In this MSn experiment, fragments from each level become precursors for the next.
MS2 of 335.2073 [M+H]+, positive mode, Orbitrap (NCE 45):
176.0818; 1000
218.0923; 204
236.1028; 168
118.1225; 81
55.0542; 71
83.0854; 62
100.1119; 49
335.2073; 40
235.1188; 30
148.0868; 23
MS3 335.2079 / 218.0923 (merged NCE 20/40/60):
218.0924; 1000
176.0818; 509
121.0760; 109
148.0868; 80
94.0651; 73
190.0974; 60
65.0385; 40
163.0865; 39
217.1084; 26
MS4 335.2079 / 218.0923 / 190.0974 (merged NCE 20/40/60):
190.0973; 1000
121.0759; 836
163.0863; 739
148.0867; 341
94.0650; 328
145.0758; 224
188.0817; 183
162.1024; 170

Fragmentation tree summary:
C17H27N4O3+, minus C6H15NO gives C11H12N3O2+, minus CO gives C10H12N3O+
1. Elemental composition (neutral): C17H26N4O3
2. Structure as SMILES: CCC(C)C(CO)NC(=O)CCc1c(C)nc2cc(=O)[nH]n2c1C
